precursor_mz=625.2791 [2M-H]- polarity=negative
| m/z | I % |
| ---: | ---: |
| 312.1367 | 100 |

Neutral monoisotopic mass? 313.1426
Formula: C17H19N3O3
Identify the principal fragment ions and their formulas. 312.1367 C17H18N3O3-
From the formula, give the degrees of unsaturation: 10
Instrument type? Bruker timsTOF Pro 2
Collision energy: 20 eV
Collision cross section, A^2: 243.9
